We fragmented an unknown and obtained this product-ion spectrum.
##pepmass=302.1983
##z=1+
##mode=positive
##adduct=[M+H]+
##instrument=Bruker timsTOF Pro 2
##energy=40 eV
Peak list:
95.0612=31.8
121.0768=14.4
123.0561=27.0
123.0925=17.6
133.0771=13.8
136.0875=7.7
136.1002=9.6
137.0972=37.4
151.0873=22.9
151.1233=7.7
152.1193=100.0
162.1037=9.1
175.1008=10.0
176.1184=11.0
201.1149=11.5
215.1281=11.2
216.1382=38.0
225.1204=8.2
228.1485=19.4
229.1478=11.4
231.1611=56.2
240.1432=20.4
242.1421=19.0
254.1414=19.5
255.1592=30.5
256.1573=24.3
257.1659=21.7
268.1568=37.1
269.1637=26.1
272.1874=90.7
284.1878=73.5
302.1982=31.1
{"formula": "C16H23N5O", "groups": "aniline nitrogen; pyrazole; pyrimidine", "smiles": "Cn1nccc1C1OCCC1Nc1cc(C(C)(C)C)ncn1"}
